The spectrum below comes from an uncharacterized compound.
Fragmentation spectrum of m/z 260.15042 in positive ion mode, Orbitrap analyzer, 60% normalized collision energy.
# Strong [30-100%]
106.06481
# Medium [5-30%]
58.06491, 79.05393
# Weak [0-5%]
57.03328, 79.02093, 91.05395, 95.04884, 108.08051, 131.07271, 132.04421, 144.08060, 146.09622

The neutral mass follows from [M+H]+ as 260.15042 - 1.0073 = 259.1431 Da.
Mass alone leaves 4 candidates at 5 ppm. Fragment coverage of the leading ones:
C13H17N5O -0.6 ppm, 99%
C13H25NS2 +1.2 ppm, 23%
C8H17F4N5 +4.4 ppm, 15%
C12H21NO5 +4.5 ppm, 26%
Preferred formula C13H17N5O -- -0.6 ppm, RDBE 8, strongest fragment support.
Explaining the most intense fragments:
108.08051 C7H10N+, loss of C6H8N4O
106.06481 C7H8N+, loss of C6H10N4O
91.05395 C7H7+, loss of C6H11N5O; benzyl/tropylium
79.05393 C6H7+, loss of C7H11N5O
58.06491 C3H8N+, loss of C10H10N4O
This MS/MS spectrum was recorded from CC(CN)C(=O)Nc1cccc(Cn2cncn2)c1, which has the formula C13H17N5O.
